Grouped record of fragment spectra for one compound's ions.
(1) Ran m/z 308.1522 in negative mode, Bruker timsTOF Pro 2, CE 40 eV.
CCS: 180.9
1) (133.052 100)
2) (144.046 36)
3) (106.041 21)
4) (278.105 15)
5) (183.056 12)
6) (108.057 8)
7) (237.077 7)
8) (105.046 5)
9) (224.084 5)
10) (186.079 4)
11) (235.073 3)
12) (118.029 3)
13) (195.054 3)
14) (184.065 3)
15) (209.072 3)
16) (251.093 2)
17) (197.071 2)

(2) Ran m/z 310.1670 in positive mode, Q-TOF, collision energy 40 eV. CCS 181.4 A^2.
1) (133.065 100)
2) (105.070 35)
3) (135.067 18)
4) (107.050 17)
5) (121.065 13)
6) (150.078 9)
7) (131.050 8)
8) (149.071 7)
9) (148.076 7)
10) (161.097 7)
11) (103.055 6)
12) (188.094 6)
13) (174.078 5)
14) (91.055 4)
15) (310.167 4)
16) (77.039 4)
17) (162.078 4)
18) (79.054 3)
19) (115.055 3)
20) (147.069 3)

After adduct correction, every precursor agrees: 309.1595 from 308.1522 as [M-H]-, 309.1597 from 310.1670 as [M+H]+.
What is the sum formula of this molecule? C17H19N5O. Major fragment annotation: from the [M+H]+ precursor, 135.067 C6H7N4+; 133.065 C9H9O+; 121.065 C8H9O+; 107.050 C7H7O+; 105.070 C8H9+. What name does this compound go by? N-[(1R,2S)-2-(4-ethoxyphenyl)cyclopropyl]-3-methyl-[1,2,4]triazolo[4,3-b]pyridazin-6-amine. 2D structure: CCOc1ccc(C2CC2Nc2ccc3nnc(C)n3n2)cc1.
